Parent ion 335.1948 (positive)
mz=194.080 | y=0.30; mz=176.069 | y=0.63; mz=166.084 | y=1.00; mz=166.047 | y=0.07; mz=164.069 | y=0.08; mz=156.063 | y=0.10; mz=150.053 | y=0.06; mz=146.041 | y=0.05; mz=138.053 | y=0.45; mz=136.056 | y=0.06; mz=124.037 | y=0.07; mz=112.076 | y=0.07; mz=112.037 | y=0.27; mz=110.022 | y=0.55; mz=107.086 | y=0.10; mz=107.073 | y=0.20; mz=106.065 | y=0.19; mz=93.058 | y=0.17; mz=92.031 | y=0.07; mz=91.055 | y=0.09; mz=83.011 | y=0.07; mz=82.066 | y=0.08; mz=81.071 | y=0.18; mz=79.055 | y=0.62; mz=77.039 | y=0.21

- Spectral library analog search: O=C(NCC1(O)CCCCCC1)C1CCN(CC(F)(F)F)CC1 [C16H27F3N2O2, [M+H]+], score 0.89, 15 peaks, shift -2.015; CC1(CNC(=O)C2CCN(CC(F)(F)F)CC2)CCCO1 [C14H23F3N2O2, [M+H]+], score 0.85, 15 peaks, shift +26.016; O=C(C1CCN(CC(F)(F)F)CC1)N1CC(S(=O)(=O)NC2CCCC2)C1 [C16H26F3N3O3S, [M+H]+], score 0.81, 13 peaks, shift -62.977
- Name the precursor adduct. [M+H]+
- Exact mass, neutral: 334.1868
- Candidate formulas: C16H25F3N2O2 (+2.1 ppm), C16H28F2N2OS (-4.5 ppm), C18H32ClFS (-6.6 ppm), C11H26N8O2S (-7.2 ppm), C11H23F5N6 (-8.7 ppm); 28 CHNOPSFCl formulas within 10 ppm
- Which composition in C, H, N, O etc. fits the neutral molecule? C16H25F3N2O2
- Annotate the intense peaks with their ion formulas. 176.069 C8H9F3N+; 166.084 C7H11F3N+; 110.022 C3H3F3N+
- SMILES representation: C1C2CCC1C(NC(=O)C1CCN(CC(F)(F)F)CC1)C2CO
- MS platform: Bruker timsTOF Pro 2
- Collision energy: 60 eV
- CCS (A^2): 177.0
